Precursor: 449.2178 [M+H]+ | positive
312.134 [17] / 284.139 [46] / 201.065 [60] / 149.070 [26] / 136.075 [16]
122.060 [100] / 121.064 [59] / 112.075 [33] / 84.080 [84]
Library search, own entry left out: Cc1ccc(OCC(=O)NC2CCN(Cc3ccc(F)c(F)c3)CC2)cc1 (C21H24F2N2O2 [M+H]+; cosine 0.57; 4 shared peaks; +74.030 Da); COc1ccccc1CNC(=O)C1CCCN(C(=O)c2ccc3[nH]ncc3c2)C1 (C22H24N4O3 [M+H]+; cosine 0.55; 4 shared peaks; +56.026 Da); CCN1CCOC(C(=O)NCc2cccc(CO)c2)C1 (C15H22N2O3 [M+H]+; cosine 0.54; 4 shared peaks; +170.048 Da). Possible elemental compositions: C15H26F2N10O4 (-0.3 ppm), C25H28N4O4 (-1.2 ppm), C23H33N2O5P (-4.9 ppm); 81 CHNOPSFCl formulas within 5 ppm. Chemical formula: C25H28N4O4. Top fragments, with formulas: 201.065 C11H9N2O2+, 122.060 C7H8NO+, 84.080 C5H10N+. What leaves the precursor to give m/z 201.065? C14H20N2O2. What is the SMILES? C1(C(=O)NCc2cccc(OC)c2)CCCN(c2ccc(=O)n(-c3ccc(OC)cc3)n2)C1. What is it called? 1-[1-(4-METHOXYPHENYL)-6-OXO-1,6-DIHYDROPYRIDAZIN-3-YL]-N-[(3-METHOXYPHENYL)METHYL]PIPERIDINE-3-CARBOXAMIDE. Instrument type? Orbitrap ID-X. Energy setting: NCE 45.
